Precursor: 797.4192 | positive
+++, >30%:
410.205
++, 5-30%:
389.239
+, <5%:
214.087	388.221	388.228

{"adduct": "[2M+Na]+", "neutral_mass": "387.2158", "formula": "C21H29N3O4", "smiles": "COc1cc2c(cc1OC)CN(CC(=O)N1CC(NC(=O)C3CCC3)C1)CC2", "instrument": "Bruker timsTOF Pro 2", "collision_energy": "60 eV", "ccs": "272.9"}
